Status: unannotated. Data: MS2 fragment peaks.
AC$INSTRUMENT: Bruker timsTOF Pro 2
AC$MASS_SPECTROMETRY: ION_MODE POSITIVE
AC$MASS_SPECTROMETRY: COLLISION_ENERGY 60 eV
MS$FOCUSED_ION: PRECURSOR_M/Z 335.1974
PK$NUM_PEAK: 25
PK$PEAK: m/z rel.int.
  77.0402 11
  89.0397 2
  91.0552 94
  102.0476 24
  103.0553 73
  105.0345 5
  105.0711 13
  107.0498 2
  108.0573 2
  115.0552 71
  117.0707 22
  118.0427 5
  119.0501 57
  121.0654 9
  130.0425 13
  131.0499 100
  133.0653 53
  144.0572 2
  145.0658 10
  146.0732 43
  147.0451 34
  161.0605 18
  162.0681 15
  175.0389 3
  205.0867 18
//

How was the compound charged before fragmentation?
[M+H]+
Formula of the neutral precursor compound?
C18H26N2O4
Connectivity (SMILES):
C(C=C)c1cc(C(=O)N2CCN(CCO)CC2)cc(OC)c1OC
What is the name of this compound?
2-{4-[3,4-dimethoxy-5-(prop-2-en-1-yl)benzoyl]piperazin-1-yl}ethan-1-ol
